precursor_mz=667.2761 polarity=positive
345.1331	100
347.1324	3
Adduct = [2M+Na]+
Neutral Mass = 322.1430
Formula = C18H18N4O2
Instrument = Bruker timsTOF Pro 2
Collision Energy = stepped 20/40/60 eV
Ccs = 263.0
